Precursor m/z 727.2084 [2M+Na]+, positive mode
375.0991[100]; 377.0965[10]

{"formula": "C16H18ClFN4O2", "instrument": "Bruker timsTOF Pro 2", "collision_energy": "20 eV", "ccs": "244.3"}
